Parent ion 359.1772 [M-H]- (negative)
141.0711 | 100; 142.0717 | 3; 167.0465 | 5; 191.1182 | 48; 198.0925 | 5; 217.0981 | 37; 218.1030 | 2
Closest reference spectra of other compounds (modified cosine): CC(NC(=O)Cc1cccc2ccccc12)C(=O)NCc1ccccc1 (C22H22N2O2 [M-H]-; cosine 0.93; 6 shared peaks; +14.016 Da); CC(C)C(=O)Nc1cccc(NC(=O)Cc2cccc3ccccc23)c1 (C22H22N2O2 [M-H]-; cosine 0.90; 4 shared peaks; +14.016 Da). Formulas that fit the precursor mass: C17H30Cl2N4 (-0.8 ppm), C14H26FN6O2P (+1.6 ppm), C23H24N2O2 (+1.9 ppm), C13H31ClFN4O2P (-3.4 ppm), C14H31F2N2O2PS (+9.1 ppm); 59 CHNOPSFCl formulas within 10 ppm. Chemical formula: C23H24N2O2. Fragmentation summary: 217.0981 C12H13N2O2-, 191.1182 C11H15N2O-, 141.0711 C11H9-. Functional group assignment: amide, benzene ring. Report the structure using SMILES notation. O=C(CNC(=O)Cc1cccc2ccccc12)NCCCc1ccccc1. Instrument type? Bruker timsTOF Pro 2. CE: 40 eV. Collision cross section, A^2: 187.7.
